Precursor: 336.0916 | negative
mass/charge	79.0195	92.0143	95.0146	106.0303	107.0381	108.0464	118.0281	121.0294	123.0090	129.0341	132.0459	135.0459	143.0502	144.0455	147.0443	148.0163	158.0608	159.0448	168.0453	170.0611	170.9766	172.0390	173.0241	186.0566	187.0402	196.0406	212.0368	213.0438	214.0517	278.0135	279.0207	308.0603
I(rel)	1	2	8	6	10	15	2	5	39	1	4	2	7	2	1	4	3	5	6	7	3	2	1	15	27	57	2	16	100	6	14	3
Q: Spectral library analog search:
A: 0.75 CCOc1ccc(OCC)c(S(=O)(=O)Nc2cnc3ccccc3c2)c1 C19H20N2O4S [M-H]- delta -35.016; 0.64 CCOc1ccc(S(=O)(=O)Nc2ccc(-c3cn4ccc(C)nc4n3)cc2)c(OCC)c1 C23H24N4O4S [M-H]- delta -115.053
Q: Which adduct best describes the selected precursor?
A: [M-H]-
Q: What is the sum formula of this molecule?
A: C16H19NO5S
Q: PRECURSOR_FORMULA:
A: C16H18NO5S-
Q: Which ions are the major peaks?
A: 279.0207 C12H9NO5S-; 278.0135 C12H8NO5S-; 108.0464 C6H6NO-; 107.0381 C6H5NO-; 106.0303 C6H4NO-
Q: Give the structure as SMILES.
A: CCOc1ccc(OCC)c(S(=O)(=O)Nc2cccc(O)c2)c1
Q: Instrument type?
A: Bruker timsTOF Pro 2
Q: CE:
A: 40 eV
Q: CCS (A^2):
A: 176.5
